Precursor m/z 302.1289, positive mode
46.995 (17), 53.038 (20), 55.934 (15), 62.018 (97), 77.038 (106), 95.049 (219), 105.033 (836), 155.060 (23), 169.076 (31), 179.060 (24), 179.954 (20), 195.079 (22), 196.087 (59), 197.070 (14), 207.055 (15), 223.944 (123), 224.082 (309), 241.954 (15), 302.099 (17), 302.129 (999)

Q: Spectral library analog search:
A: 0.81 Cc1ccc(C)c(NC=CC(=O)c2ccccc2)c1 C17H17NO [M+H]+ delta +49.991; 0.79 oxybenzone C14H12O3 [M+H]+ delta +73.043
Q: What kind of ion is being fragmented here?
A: [M+H]+
Q: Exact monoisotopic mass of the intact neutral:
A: 301.1215
Q: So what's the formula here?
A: C19H15N3O
Q: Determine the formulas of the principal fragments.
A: 224.082 C13H10N3O+, 196.087 C12H10N3+, 169.076 C11H9N2+, 105.033 C7H5O+, 77.038 C6H5+
Q: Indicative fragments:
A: 105.033 = benzoyl; 77.038 = phenyl
Q: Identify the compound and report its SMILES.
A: Cc1c(C#N)c(N)c(C(=O)c2ccccc2)n1-c1ccccc1
Q: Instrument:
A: Orbitrap ID-X
Q: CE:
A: NCE 20/45/60 merged
